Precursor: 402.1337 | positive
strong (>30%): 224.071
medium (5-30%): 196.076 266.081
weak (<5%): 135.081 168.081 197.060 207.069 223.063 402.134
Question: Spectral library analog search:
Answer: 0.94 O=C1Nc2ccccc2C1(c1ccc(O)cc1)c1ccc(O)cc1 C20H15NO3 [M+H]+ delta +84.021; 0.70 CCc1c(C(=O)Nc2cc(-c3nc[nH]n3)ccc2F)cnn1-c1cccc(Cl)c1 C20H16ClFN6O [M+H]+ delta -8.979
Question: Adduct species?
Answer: [M+H]+
Question: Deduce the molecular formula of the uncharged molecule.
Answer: C24H19NO5
Question: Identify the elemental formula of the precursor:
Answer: C24H20NO5+
Question: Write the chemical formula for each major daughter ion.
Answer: 266.081 C16H12NO3+; 224.071 C14H10NO2+; 196.076 C13H10NO+
Question: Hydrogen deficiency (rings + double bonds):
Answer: 16
Question: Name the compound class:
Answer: Phenol esters
Question: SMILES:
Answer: CC(=O)Oc1ccc(C2(c3ccc(OC(C)=O)cc3)C(=O)Nc3ccccc32)cc1
Question: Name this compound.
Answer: Oxyphenisatin acetate
Question: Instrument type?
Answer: Orbitrap ID-X
Question: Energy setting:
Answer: merged NCE 15/20/60
